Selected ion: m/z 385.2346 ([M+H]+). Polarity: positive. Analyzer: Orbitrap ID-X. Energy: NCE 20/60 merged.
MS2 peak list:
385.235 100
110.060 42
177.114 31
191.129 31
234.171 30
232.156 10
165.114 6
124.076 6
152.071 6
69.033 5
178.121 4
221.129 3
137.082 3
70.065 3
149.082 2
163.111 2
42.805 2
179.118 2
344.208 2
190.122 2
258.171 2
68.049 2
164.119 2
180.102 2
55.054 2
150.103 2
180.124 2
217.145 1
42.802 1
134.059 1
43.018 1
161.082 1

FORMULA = C20H28N6O2
SMILES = CCC1CN2C=NC(N3CCN(C(=O)CCc4c(C)noc4C)CC3)=CC2=N1
NAME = 3-(3,5-DIMETHYL-1,2-OXAZOL-4-YL)-1-(4-{2-ETHYL-2H,3H-IMIDAZO[1,2-C]PYRIMIDIN-7-YL}PIPERAZIN-1-YL)PROPAN-1-ONE
